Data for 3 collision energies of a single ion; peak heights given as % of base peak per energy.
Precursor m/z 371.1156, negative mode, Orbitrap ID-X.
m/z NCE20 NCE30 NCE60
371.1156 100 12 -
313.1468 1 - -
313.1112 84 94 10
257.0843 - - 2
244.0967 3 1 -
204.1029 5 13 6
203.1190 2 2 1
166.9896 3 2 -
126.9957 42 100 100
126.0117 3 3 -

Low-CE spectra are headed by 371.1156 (C20H20ClN2O3-); high-CE spectra are headed by 126.9957 (C6H4ClO-).
1. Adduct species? [M-H]-
2. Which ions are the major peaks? 313.1112 C18H18ClN2O-; 204.1029 C12H14NO2-; 126.9957 C6H4ClO-
3. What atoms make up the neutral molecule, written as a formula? C20H21ClN2O3
4. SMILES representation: Cc1ccc(NC(=O)COc2ccc(Cl)cc2)cc1N1CCCCC1=O
